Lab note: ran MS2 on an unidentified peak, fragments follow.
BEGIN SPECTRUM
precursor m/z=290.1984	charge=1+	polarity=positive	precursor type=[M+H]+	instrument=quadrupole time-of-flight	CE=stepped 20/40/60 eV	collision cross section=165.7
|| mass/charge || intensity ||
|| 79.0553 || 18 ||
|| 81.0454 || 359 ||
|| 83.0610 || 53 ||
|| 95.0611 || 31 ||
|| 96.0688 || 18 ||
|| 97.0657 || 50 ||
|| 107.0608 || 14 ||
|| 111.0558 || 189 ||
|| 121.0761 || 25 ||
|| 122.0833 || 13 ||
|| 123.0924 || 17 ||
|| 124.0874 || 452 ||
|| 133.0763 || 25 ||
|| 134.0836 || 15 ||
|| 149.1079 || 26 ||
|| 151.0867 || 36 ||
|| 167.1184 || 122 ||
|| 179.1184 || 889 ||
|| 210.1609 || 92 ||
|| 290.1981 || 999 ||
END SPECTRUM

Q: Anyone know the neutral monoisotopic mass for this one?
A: 289.1903
Q: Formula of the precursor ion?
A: C15H24N5O+
Q: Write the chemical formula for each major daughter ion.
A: 210.1609 C11H20N3O+; 179.1184 C10H15N2O+; 167.1184 C9H15N2O+; 124.0874 C6H10N3+; 111.0558 C5H7N2O+; 97.0657 C6H9O+; 83.0610 C4H7N2+; 81.0454 C4H5N2+
Q: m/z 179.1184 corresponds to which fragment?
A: C10H15N2O+
Q: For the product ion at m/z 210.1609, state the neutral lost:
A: C4H4N2
Q: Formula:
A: C15H23N5O
Q: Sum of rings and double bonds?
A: 7
Q: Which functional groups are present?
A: tertiary amine, imidazole, pyrazole
Q: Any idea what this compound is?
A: methyl({[(2R,3S)-2-(1-methyl-1H-imidazol-2-yl)oxan-3-yl]methyl})[(1H-pyrazol-3-yl)methyl]amine
Q: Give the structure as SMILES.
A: CN(Cc1cc[nH]n1)CC1CCCOC1c1nccn1C
